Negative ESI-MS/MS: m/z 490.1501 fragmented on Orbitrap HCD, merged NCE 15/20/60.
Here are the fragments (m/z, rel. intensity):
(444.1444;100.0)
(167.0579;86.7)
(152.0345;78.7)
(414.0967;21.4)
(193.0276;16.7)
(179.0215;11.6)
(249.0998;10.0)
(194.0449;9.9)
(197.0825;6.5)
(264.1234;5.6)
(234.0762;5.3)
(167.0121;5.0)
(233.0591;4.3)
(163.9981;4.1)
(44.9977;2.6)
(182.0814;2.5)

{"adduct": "[M+HCOO]-", "formula": "C21H24ClN5O4", "name": "1-{6-CHLORO-[1,2,4]TRIAZOLO[4,3-A]PYRIDIN-3-YL}-N-(3,4,5-TRIMETHOXYPHENYL)PIPERIDINE-3-CARBOXAMIDE", "smiles": "COc1cc(NC(=O)C2CCCN(c3nnc4ccc(Cl)cn34)C2)cc(OC)c1OC"}
